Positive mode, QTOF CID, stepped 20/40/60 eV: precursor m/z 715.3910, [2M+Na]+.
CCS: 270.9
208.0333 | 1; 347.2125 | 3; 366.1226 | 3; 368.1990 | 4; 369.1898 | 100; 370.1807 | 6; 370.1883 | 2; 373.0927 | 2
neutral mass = 346.2005
formula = C18H26N4O3
fragments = 369.1898 C18H26N4NaO3+
rdbe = 8
